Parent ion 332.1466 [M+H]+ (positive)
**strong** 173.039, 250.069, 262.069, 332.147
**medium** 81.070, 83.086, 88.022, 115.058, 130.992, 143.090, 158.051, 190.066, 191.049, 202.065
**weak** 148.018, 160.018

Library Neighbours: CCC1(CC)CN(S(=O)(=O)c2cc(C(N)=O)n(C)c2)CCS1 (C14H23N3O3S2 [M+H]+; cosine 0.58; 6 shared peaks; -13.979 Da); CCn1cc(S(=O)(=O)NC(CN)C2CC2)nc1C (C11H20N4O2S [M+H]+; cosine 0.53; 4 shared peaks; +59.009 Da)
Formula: C14H25N3O2S2
Groups: sulfonamide, thioether, imidazole
Smiles: CC(C)n1cnc(S(=O)(=O)N2CCSCC2C(C)(C)C)c1
Instrument: Bruker timsTOF Pro 2
Collision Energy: stepped 20/40/60 eV
Ccs: 176.2
